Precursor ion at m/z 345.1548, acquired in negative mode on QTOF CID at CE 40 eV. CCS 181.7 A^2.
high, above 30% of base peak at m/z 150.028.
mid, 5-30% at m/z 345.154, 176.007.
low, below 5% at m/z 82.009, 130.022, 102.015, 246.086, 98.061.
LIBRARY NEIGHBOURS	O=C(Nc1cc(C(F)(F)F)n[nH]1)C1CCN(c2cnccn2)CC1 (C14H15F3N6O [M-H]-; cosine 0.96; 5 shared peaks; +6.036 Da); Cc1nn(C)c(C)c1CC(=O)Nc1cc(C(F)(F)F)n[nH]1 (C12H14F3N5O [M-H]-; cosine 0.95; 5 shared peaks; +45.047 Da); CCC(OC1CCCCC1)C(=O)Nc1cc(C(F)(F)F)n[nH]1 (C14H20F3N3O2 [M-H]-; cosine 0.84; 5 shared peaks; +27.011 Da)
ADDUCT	[M-H]-
FORMULA	C15H21F3N4O2
FRAGMENTS	176.007 C5HF3N3O-, 150.028 C4H3F3N3-, 130.022 C4H2F2N3-
SMILES	CC(C)CC(C(=O)Nc1cc(C(F)(F)F)n[nH]1)N1CCCCC1=O
NAME	4-methyl-2-(2-oxopiperidin-1-yl)-N-[3-(trifluoromethyl)-1H-pyrazol-5-yl]pentanamide
